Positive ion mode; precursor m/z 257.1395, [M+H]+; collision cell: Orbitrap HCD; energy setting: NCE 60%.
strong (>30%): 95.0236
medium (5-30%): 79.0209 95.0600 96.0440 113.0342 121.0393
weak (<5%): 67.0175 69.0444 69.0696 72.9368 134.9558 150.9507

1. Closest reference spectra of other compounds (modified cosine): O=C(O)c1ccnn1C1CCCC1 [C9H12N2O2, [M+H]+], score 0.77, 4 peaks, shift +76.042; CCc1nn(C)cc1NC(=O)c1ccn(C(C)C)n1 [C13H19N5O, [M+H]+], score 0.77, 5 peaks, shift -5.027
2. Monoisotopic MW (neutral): 256.1324
3. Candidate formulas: C14H16N4O (-0.7 ppm), C14H24S2 (+1.1 ppm), C9H16F4N4 (+4.3 ppm); 6 CHNOPSFCl formulas within 5 ppm
4. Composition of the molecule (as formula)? C14H16N4O
5. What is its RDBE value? 9
6. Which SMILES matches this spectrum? c1cnn(C2CCCC2)c1C(=O)Nc1ccncc1
